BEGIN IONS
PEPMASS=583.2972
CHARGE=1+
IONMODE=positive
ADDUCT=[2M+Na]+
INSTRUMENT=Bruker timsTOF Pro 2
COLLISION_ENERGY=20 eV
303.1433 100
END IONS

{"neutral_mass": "280.1535", "formula": "C13H20N4O3", "fragments": "303.1433 C13H20N4NaO3+"}
